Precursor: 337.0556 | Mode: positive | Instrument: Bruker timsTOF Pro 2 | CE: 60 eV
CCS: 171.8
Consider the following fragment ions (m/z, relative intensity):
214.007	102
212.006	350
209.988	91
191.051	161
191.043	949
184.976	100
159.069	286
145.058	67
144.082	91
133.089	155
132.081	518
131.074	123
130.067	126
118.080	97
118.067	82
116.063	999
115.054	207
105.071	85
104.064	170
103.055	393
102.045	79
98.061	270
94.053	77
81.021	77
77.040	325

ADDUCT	[M+H]+
NEUTRAL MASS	336.0473
PRECURSOR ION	C15H18BrN2O2+
FRAGMENTS	212.006 C9H11BrN+; 132.081 C9H10N+; 116.063 C9H8+; 103.055 C8H7+; 77.040 C6H5+
DIAGNOSTIC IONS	77.040 = phenyl
FORMULA	C15H17BrN2O2
RDBE	8
GROUPS	amide; lactam; benzene ring; aryl bromide
SMILES	c1(Br)cccc2c1CCN(C(=O)C1CCC(=O)NC1)C2
